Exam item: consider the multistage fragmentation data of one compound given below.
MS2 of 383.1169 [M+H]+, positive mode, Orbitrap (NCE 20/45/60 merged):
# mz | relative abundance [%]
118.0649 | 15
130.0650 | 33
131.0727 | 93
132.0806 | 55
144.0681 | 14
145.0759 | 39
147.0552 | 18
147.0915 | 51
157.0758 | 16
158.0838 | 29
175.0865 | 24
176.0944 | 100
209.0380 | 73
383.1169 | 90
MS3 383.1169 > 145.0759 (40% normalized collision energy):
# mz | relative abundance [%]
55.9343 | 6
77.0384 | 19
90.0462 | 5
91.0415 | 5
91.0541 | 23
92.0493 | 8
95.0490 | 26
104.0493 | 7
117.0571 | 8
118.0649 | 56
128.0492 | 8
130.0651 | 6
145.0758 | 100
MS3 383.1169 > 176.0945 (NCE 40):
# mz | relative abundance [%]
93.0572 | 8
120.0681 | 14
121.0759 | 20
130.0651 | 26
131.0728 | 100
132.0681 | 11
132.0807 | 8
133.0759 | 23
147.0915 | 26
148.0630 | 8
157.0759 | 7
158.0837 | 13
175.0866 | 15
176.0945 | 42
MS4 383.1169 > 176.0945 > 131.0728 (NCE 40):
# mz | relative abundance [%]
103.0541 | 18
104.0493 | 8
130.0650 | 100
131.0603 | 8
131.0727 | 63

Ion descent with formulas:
C19H19N4O3S+ -(C10H10N2O3S)-> C9H9N2+
C19H19N4O3S+ -(C9H7N2O2S)-> C10H12N2O+ -(CH3NO)-> C9H9N+
{"formula": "C19H18N4O3S", "smiles": "O=C1CCCc2cc(NS(=O)(=O)c3cnn(-c4ccccc4)c3)ccc2N1"}
